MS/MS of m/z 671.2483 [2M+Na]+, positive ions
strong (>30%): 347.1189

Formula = C16H18F2N2O3
Instrument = Bruker timsTOF Pro 2
Collision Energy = 20 eV
Ccs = 254.0
